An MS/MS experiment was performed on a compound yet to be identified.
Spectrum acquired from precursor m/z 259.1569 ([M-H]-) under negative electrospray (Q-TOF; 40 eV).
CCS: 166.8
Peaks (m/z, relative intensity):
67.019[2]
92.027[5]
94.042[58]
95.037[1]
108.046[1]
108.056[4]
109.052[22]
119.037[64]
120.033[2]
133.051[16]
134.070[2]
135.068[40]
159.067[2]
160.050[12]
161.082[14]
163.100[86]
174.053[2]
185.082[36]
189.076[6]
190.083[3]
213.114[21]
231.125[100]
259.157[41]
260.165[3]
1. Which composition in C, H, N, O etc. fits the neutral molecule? C14H20N4O
2. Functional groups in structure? amide, aniline nitrogen, pyrrolidine, pyrimidine
3. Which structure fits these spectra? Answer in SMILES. C1CCCN1c1ncncc1NC(=O)CC1CCC1
